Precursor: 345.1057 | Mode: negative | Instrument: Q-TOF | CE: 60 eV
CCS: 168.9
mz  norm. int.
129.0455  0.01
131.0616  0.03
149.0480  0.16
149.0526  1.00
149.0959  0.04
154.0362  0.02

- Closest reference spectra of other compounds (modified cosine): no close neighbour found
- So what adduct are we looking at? [M-H]-
- Neutral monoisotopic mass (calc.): 346.1124
- From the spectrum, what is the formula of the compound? C14H15FN8S
- SMILES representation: Cc1ccc(F)c(-n2nnnc2CSc2nnc(N)n2C2CC2)c1
